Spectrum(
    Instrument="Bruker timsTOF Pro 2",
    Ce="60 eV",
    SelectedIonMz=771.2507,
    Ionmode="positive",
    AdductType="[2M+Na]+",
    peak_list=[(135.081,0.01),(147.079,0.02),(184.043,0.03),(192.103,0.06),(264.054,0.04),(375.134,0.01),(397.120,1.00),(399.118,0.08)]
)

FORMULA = C19H22N2O4S
FRAGMENTS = 192.103 C11H14NO2+; 184.043 C8H10NO2S+
SMILES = CC(NC(=O)COc1ccc2c(c1)CCC2)c1cccc(S(N)(=O)=O)c1
NAME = 2-(2,3-dihydro-1H-inden-5-yloxy)-N-[1-(3-sulfamoylphenyl)ethyl]acetamide
